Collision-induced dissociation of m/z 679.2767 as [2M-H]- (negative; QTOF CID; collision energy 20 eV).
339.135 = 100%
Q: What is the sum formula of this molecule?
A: C19H20N2O4
